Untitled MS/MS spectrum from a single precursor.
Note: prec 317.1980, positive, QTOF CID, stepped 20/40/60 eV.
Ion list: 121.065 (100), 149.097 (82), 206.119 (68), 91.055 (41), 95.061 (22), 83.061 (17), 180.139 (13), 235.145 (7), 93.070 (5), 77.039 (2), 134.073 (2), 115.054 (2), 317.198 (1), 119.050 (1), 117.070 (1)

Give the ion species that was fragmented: [M+H]+. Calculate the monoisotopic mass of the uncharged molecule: 316.1899. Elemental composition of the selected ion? C17H25N4O2+. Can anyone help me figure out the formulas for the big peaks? 206.119 C12H16NO2+; 149.097 C10H13O+; 121.065 C8H9O+; 95.061 C5H7N2+; 91.055 C7H7+. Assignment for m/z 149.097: C10H13O+. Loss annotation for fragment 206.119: C5H9N3. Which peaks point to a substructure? 91.055 = benzyl/tropylium. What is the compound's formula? C17H24N4O2. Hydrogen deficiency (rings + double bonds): 8. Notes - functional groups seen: methoxy; urea; benzene ring; pyrazole. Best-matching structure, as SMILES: COc1ccccc1CC(C)N(C)C(=O)NCc1cnn(C)c1. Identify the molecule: 1-[1-(2-methoxyphenyl)propan-2-yl]-1-methyl-3-[(1-methyl-1H-pyrazol-4-yl)methyl]urea.
